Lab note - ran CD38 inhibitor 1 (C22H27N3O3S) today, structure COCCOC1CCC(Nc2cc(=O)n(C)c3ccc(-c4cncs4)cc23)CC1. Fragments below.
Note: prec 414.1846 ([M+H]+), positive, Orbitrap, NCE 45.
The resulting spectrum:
    59.049	22 [C3H7O+]
    77.059	2 [C3H9O2+]
    79.054	7 [C6H7+]
    81.070	53 [C6H9+]
    258.070	100 [C13H12N3OS+]
    270.070	5 [C14H12N3OS+]
    296.086	4 [C16H14N3OS+]
    338.133	17 [C19H20N3OS+]
